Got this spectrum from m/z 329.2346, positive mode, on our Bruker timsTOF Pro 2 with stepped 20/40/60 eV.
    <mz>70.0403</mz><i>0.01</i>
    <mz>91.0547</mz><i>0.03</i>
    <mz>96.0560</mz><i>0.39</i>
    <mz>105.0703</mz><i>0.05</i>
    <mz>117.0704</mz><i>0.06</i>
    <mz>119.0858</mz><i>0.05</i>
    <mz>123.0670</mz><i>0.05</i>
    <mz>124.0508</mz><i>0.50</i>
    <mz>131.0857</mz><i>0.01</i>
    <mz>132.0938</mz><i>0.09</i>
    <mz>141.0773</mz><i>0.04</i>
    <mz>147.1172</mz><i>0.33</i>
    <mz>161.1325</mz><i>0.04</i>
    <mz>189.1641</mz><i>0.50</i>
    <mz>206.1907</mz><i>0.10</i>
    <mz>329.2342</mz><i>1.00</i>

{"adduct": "[M+H]+", "neutral_mass": "328.2263", "candidate_formulas": "C11H30ClFN8 (+2.2 ppm), C9H29FN10S (-2.5 ppm), C19H28N4O (+3.1 ppm), C14H28F4N4 (+7.0 ppm); 13 CHNOPSFCl formulas within 10 ppm", "formula": "C19H28N4O", "precursor_ion": "C19H29N4O+", "rdbe": "8", "smiles": "CC(C)(C)c1ccc(C(C)(C)CNC(=O)CCc2nnc[nH]2)cc1"}
